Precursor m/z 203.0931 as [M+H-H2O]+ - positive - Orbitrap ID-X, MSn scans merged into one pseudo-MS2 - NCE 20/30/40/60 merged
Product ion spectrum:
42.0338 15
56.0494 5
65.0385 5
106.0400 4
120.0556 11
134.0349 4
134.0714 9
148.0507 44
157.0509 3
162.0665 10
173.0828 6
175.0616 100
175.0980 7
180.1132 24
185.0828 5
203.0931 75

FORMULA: C10H12N4O2
NEUTRAL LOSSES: H2O (water) to 185.0828; CO (carbon monoxide) to 175.0980; C2H4 (ethylene) to 175.0616; CH2O (formaldehyde) to 173.0828
SMILES: CCn1cc(-c2nn(C)cc2C(=O)O)cn1
